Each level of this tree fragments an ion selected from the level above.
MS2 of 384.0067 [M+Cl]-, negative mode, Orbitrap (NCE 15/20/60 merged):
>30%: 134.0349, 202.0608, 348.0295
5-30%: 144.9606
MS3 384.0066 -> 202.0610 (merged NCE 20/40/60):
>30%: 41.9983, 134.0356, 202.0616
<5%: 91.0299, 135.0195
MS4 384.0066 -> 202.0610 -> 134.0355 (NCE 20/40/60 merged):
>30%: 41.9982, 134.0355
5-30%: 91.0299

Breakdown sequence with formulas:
C16H13Cl3N3O2- -(C6H5Cl3)-> C10H8N3O2- -(C4H4O)-> C6H4N3O-
Formula: C16H13Cl2N3O2
Class: Benzene and substituted derivatives / Benzoic acids and derivatives
Smiles: c1ccc(Cl)c(C(=O)Nc2ccnc(NC(=O)C3CC3)c2)c1Cl
